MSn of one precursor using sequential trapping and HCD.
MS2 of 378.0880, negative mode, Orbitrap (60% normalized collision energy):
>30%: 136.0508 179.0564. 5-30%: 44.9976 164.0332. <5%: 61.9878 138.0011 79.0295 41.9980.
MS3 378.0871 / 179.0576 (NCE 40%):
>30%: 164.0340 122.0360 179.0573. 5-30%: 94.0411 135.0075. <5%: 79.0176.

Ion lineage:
C15H16N5O5S-, minus C8H9NO3S gives C7H7N4O2-
{"adduct": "[M+HCOO]-", "formula": "C14H15N5O3S", "smiles": "Cn1c(=O)c2c(ncn2CC(=O)NCc2ccsc2)n(C)c1=O"}
